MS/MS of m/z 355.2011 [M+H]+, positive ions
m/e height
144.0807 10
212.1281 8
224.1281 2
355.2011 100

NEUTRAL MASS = 354.1943
FORMULA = C21H26N2O3
NP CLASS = Alkaloids > Tryptophan alkaloids > Yohimbine-like alkaloids
SMILES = COC(=O)C1C(O)CCC2CN3CCc4c([nH]c5ccccc45)C3CC21
MAIN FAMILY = Apocynaceae
INSTRUMENT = Orbitrap ID-X
COLLISION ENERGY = 20% (normalized)
